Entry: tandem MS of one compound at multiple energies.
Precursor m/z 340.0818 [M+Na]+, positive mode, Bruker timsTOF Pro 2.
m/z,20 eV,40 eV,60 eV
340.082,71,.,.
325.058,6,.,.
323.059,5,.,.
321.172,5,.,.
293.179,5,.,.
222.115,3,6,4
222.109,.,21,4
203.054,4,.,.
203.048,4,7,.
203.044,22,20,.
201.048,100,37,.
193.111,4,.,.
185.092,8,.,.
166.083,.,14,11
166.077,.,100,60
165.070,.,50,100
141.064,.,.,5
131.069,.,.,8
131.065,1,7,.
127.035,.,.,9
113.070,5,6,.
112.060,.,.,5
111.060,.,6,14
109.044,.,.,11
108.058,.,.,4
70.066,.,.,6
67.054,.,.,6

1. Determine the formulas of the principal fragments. 201.048 C13H10Cl+; 166.077 C13H10+
2. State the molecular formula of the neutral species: C16H16ClN3O2
3. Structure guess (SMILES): NC(=O)NC(=O)CNC(c1ccccc1)c1cccc(Cl)c1
4. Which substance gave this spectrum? (2-{[(3-chlorophenyl)(phenyl)methyl]amino}acetyl)urea
